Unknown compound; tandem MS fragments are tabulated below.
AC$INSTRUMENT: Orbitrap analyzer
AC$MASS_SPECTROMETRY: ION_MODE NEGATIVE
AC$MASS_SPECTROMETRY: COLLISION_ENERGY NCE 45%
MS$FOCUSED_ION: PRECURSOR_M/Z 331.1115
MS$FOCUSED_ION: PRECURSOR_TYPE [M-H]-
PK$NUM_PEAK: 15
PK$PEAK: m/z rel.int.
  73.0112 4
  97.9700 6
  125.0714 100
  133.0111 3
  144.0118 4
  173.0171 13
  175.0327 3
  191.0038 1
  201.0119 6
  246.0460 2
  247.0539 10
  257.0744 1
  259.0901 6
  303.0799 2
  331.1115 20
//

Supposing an [M-H]- ion, M works out to 331.1115 + 1.0073 = 332.1188 Da.
Even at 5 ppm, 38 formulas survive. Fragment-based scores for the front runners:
C11H21N6O2PS +1.0 ppm, 95%
C17H20N2O3S -2.1 ppm, 100%
C8H22FN6O3PS -2.4 ppm, 100%
Equal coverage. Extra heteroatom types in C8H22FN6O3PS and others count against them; C17H20N2O3S stands (-2.1 ppm, RDBE 9).
Main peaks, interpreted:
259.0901 C14H15N2OS-, loss of C3H4O2
247.0539 C12H11N2O2S-, loss of C5H8O
201.0119 C10H5N2OS-, loss of C7H14O2
175.0327 C9H7N2S-, loss of C8H12O3
173.0171 C9H5N2S-, loss of C8H14O3
So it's CCCCC(=O)Nc1nc(-c2ccccc2)c(C(=O)OCC)s1, which fits C17H20N2O3S.
